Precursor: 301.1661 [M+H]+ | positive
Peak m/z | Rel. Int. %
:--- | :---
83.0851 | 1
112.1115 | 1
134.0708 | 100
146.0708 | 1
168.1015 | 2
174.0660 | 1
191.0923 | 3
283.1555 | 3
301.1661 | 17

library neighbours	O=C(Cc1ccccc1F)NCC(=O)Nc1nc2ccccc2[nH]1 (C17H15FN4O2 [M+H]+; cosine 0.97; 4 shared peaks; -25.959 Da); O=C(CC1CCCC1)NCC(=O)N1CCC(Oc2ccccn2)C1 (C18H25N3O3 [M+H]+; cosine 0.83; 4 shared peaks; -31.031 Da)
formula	C16H20N4O2
fragments	191.0923 C9H11N4O+, 134.0708 C7H8N3+
smiles	O=C(CNC(=O)C1CCCCC1)Nc1nc2ccccc2[nH]1
instrument	Orbitrap ID-X
collision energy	20% (normalized)
